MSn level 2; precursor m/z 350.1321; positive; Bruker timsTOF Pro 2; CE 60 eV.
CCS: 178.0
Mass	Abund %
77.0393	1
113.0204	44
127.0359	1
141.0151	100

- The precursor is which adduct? [M+H]+
- Candidate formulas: C12H20F5N3OS (+0.3 ppm), C17H17F2N3O3 (+2.9 ppm), C9H21F2N5O5S (+4.8 ppm), C18H24NO2PS (-4.9 ppm), C12H26ClF2N3S2 (+6.7 ppm); 77 CHNOPSFCl formulas within 10 ppm
- Give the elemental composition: C17H17F2N3O3
- Parent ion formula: C17H18F2N3O3+
- SMILES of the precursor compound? COCc1nnc(C23CCC2CCN3C(=O)c2ccc(F)cc2F)o1
